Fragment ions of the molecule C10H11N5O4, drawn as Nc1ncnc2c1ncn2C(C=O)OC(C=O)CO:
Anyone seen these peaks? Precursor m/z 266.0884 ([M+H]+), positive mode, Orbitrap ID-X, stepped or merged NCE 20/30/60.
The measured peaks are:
m/z 94.0399, intensità 0.03; m/z 119.0351, intensità 0.08; m/z 136.0617, intensità 1.00; m/z 137.0458, intensità 0.06; m/z 266.0891, intensità 0.13
